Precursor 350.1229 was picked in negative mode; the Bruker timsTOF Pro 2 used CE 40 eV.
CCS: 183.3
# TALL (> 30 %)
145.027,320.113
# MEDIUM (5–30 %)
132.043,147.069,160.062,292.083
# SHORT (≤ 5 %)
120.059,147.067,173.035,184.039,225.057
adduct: [M-H]-
neutral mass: 351.1307
neutral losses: CH2O (formaldehyde) to 320.113
formula: C16H16F3N5O
smiles: CCn1cnc2c(NC(CO)c3cccc(C(F)(F)F)c3)ncnc21
